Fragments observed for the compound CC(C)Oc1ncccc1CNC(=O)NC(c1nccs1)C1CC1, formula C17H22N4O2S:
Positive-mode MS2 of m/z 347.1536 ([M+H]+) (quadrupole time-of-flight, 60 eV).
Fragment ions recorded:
**major [>30%]** 108.0453 [C6H6NO+]; 123.0143 [C6H5NS+]; 136.0223 [C7H6NS+]; 138.0378 [C7H8NS+]
**moderate [5-30%]** 80.0506 [C5H6N+]; 98.0072 [C4H4NS+]; 105.0585 [C7H7N+]
**minor [<5%]** 78.0361; 94.0661 [C6H8N+]; 104.0504 [C7H6N+]; 111.0270
CCS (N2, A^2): 181.3
